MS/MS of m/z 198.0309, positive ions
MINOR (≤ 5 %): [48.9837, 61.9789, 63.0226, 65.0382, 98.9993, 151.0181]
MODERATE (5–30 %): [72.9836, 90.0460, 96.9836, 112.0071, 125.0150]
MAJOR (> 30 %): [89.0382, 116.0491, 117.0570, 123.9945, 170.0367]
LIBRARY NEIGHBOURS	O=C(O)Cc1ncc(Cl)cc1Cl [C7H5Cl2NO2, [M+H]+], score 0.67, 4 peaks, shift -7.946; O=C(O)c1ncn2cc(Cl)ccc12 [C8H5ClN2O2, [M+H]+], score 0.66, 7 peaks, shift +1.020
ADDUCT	[M+H]+
NEUTRAL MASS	197.0244
FORMULA	C9H8ClNO2
FRAGMENTS	170.0367 C8H9ClNO+, 123.9945 C6H3ClN+, 117.0570 C8H7N+, 116.0491 C8H6N+, 96.9836 C5H2Cl+
GROUPS	carboxylic acid; pyridine; aryl chloride
SMILES	O=C(O)c1cc(C2CC2)c(Cl)cn1
INSTRUMENT	Orbitrap ID-X
COLLISION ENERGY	NCE 60%
